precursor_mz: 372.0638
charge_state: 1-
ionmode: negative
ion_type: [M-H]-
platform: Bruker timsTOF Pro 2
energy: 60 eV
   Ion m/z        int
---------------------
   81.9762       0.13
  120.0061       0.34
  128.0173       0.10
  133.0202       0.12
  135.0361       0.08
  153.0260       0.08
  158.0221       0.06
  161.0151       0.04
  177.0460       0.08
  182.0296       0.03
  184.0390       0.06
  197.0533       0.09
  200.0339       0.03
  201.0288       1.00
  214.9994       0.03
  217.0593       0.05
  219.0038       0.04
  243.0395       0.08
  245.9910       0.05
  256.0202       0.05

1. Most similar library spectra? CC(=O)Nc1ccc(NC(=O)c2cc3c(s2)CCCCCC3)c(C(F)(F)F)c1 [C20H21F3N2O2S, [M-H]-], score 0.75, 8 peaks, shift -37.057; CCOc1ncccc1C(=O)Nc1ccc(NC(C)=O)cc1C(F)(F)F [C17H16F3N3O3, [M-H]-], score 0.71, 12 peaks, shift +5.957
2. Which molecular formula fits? C15H14F3N3O3S
3. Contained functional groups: amide, methoxy, benzene ring, thiazole, trifluoromethyl
4. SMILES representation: COCc1nc(C(=O)Nc2ccc(NC(C)=O)cc2C(F)(F)F)cs1
